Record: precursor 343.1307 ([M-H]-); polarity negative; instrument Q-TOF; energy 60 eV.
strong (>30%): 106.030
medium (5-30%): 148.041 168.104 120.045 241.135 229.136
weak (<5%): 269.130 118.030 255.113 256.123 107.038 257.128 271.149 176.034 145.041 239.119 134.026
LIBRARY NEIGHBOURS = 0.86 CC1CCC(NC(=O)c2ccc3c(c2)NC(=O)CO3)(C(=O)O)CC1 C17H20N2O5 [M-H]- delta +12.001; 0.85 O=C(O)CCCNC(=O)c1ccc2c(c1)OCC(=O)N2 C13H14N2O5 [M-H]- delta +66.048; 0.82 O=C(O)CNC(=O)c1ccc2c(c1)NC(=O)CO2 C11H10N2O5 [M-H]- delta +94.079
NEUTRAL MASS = 344.1372
CANDIDATE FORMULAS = C18H20N2O5 (+2.2 ppm), C15H27ClF2O2S (-2.5 ppm), C13H21ClF4N4 (-3.2 ppm), C13H29ClN2O2S2 (+6.0 ppm), C13H18F2N6O3 (-8.3 ppm); 71 CHNOPSFCl formulas within 10 ppm
FORMULA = C18H20N2O5
GROUPS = carboxylic acid; amide; lactam; benzene ring; pyrrolidine
SMILES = O=C1COc2cc(C(=O)N3C(C(=O)O)CC4CCCCC43)ccc2N1
